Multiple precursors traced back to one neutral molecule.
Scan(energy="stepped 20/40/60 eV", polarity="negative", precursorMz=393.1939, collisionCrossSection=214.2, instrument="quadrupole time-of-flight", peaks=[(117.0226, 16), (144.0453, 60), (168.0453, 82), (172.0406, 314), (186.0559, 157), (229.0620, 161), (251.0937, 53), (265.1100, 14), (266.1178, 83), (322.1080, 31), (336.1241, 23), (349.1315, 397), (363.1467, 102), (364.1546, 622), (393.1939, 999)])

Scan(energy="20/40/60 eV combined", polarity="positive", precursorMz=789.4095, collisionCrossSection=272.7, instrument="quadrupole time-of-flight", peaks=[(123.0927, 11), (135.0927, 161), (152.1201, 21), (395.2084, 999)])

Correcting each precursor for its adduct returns 394.2012 from 393.1939 as [M-H]-, 394.2011 from 789.4095 as [2M+H]+.
Question: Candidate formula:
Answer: C22H26N4O3
Question: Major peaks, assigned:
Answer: from the [2M+H]+ precursor, 395.2084 C22H27N4O3+, 135.0927 C8H11N2+
Question: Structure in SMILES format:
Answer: CCOc1cc2c(c3[nH]c(C(=O)NCc4ccc(N(C)C)nc4)cc13)OC(C)C2
